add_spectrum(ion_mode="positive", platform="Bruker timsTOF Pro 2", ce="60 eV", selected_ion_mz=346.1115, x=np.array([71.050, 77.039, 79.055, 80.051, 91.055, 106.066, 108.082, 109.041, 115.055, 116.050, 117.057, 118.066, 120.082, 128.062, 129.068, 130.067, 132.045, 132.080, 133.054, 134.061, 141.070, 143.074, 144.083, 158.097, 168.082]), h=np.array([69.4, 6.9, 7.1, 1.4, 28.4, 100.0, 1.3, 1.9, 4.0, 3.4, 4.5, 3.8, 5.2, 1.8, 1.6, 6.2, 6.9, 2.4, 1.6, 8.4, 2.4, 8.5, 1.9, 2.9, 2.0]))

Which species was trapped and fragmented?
[M+H]+
What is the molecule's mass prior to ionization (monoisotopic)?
345.1035
What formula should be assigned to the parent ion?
C18H20NO4S+
Which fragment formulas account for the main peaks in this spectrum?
143.074 C10H9N+, 134.061 C8H8NO+, 132.045 C8H6NO+, 106.066 C7H8N+, 91.055 C7H7+, 79.055 C6H7+, 77.039 C6H5+, 71.050 C4H7O+
How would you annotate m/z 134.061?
C8H8NO+
Fragment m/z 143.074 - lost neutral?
C8H11O4S
Characteristic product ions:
91.055 = benzyl/tropylium; 77.039 = phenyl
Which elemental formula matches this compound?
C18H19NO4S
IHD?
10
What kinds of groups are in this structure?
amide, benzene ring
Q: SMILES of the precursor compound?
O=C(Nc1ccccc1CS(=O)(=O)c1ccccc1)C1CCCO1
